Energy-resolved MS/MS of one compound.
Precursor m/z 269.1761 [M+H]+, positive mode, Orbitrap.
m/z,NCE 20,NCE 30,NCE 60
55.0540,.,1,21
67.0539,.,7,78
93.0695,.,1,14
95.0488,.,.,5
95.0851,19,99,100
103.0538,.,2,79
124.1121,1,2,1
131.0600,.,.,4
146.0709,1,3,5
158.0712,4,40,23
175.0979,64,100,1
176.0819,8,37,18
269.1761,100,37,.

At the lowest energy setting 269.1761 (C16H21N4+) is the base peak; at the highest, 95.0851 (C7H11+) is.
Base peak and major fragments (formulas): 175.0979 C9H11N4+; 158.0712 C9H8N3+; 95.0851 C7H11+; 93.0695 C7H9+; 67.0539 C5H7+; 55.0540 C4H7+. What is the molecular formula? C16H20N4. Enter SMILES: c1ccc(-n2cnc(CNC3CC4CCC3C4)n2)cc1.
